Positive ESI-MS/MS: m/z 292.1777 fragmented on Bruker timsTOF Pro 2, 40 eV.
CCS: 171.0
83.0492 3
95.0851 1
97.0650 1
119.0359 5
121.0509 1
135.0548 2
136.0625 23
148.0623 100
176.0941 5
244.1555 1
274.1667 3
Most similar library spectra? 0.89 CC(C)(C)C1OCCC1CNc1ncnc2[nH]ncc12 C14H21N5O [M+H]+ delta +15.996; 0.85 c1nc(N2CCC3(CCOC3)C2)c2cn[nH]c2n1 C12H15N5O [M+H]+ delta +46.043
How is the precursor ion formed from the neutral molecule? [M+H]+
Exact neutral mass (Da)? 291.1695
Formula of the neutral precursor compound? C14H21N5O2
Major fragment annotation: 148.0623 C6H6N5+; 136.0625 C5H6N5+; 119.0359 C5H3N4+
Report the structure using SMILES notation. CC(C)(CNc1ncnc2[nH]ncc12)C1(O)CCOCC1
